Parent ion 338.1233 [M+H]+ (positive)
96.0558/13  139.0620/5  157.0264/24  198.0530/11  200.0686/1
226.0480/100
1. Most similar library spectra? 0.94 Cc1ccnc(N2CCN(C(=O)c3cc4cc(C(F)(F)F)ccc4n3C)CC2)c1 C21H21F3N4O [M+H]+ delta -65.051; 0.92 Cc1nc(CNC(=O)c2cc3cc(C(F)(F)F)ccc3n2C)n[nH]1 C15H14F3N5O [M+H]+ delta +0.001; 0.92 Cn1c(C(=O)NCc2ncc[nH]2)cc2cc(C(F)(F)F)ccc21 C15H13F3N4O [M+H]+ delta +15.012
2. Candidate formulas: C7H16ClF4N9 (+2.1 ppm), C15H14F3N5O (+2.9 ppm), C16H23Cl2F2N (-4.6 ppm), C16H20ClN3O3 (-9.8 ppm), C8H19F3N5O4P (+9.9 ppm); 58 CHNOPSFCl formulas within 10 ppm
3. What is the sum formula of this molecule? C15H14F3N5O
4. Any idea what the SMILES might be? Cn1c(C(=O)NCCc2nnc[nH]2)cc2cc(C(F)(F)F)ccc21
5. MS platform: Bruker timsTOF Pro 2
6. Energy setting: 40 eV
7. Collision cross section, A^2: 182.9
